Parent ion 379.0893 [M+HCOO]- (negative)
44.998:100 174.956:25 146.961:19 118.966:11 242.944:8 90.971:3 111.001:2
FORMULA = C17H19ClN2OS
RDBE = 9
SMILES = O=C(NCc1ccc(Cl)cc1)N1CCC(c2ccsc2)CC1
INSTRUMENT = Orbitrap ID-X, MSn scans merged into one pseudo-MS2
COLLISION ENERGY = NCE 15/20/40/60 merged
